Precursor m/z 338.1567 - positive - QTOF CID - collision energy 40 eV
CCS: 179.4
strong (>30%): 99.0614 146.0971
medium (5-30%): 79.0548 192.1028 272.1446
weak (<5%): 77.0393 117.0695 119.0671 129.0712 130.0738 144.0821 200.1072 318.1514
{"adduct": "[M+H]+", "formula": "C18H21F2NO3", "smiles": "C1CC(C(=O)O)(c2ccccc2)CN1C(=O)C1CCC(F)(F)CC1"}
